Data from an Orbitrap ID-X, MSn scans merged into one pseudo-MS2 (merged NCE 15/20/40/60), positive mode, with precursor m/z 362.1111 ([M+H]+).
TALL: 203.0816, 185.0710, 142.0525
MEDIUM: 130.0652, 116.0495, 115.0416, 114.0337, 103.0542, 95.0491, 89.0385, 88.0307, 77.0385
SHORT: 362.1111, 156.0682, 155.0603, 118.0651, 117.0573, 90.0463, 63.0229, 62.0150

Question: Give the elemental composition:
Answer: C18H14F3N3O2
Question: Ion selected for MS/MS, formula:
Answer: C18H15F3N3O2+
Question: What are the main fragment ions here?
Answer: 185.0710 C11H9N2O+; 156.0682 C10H8N2+; 155.0603 C10H7N2+; 142.0525 C9H6N2+; 77.0385 C6H5+
Question: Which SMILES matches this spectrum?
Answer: Cc1cc(C(=O)Nc2ccc(OC(F)F)c(F)c2)nn1-c1ccccc1
